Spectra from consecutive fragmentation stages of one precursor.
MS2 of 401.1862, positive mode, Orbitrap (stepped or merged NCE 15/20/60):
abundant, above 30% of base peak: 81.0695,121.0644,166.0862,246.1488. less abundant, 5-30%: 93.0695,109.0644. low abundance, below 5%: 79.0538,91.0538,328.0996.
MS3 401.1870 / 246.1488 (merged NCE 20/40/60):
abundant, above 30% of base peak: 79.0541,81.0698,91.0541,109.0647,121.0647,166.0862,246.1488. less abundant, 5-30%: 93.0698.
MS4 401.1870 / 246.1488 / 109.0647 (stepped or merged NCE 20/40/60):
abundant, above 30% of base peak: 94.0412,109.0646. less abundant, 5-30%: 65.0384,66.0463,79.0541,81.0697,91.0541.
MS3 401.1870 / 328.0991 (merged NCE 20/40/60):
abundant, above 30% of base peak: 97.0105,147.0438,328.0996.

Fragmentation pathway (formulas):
C22H26FN2O4+, minus C7H6FNO2 gives C15H20NO2+, minus C8H11NO gives C7H9O+
C22H26FN2O4+, minus C4H11N gives C18H15FNO4+
1. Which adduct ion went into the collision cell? [M+H]+
2. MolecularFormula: C22H25FN2O4
3. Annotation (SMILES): Cc1cccc(OCC(=O)NC2CCCC(OC(=O)Nc3ccc(F)cc3)C2)c1
